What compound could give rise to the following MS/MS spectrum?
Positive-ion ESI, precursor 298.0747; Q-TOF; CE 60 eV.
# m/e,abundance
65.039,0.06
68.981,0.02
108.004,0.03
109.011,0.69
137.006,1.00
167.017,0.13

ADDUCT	[M+H]+
FORMULA	C13H15NO5S
RDBE	7
SMILES	O=C(O)C1CN(C(=O)c2cc3c(s2)CCOC3)CCO1
